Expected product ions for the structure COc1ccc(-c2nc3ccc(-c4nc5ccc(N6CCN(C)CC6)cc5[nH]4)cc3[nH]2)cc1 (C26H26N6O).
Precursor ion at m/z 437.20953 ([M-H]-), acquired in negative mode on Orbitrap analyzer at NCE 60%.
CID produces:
[
323.09253 (2)
337.10815 (2)
338.10330 (16)
351.11108 (22)
363.11096 (30)
365.12677 (4)
394.18945 (11)
422.18478 (100)
]
